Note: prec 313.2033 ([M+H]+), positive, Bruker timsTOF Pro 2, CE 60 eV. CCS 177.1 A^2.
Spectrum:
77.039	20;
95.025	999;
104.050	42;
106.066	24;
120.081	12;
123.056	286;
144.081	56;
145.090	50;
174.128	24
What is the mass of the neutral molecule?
312.1950
Which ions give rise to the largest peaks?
144.081 C10H10N+; 123.056 C6H7N2O+; 95.025 C4H3N2O+
Molecular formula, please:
C18H24N4O
Functional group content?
amide, aniline nitrogen, benzene ring, piperidine, pyrazole
Elucidated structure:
CCn1cc(C(=O)NCC2CCN(c3ccccc3)CC2)cn1
Can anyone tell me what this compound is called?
1-ethyl-N-[(1-phenylpiperidin-4-yl)methyl]-1H-pyrazole-4-carboxamide
